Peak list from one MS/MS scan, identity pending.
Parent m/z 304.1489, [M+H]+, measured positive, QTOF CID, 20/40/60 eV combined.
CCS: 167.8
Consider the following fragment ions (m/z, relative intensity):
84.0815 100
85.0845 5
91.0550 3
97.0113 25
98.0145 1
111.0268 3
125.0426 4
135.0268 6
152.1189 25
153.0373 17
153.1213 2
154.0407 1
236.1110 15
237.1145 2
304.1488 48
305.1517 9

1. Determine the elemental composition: C16H21N3OS
2. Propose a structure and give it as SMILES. c1ccsc1CCCC(=O)N1CCCC(n2cccn2)C1
